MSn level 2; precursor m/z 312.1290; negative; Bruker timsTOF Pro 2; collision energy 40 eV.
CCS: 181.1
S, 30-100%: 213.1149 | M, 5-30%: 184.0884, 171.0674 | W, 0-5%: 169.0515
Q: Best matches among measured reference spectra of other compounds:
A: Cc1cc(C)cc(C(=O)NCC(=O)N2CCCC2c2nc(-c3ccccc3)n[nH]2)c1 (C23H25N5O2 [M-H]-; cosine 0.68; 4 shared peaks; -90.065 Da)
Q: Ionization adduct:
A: [M-H]-
Q: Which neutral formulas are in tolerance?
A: C16H19N5S (+0.5 ppm), C11H22F2N3O3P (-1.3 ppm), C15H21ClFN3O (+1.8 ppm), C13H26ClFNO2P (-3.5 ppm), C12H21F2NO6 (+8.2 ppm); 32 CHNOPSFCl formulas within 10 ppm
Q: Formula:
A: C16H19N5S
Q: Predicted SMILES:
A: CC(C)n1cnc2ccc(CNc3nc(C4CC4)ns3)cc21
